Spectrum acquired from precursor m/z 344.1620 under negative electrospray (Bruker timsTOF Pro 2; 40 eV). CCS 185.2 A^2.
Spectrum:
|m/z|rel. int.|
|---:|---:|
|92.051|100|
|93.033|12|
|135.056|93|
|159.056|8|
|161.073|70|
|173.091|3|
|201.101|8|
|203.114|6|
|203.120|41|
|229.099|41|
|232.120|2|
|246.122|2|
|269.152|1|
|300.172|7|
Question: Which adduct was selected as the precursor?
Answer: [M-H]-
Question: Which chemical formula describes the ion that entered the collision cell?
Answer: C18H22N3O4-
Question: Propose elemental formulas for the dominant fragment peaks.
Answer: 161.073 C9H9N2O-, 135.056 C7H7N2O-, 92.051 C6H6N-
Question: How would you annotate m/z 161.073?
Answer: C9H9N2O-
Question: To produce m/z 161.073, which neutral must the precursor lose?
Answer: C9H13NO3
Question: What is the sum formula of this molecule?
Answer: C18H23N3O4
Question: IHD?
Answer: 9
Question: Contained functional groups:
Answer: carboxylic acid, amide, pyridine, piperidine, pyrrolidine
Question: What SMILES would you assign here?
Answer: Cc1ncc(C(=O)O)cc1C(=O)N1CCC(C(=O)N2CCCC2)CC1
Question: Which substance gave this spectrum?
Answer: 6-methyl-5-[4-(pyrrolidine-1-carbonyl)piperidine-1-carbonyl]pyridine-3-carboxylic acid
